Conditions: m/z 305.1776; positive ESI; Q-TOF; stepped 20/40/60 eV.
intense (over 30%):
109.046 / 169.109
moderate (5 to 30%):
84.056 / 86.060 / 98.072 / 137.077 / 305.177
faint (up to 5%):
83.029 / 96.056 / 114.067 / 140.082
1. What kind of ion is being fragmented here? [M+H]+
2. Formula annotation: C16H21FN4O
3. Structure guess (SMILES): CCC(c1ccc(F)cc1)N1CCOC(c2nncn2C)C1
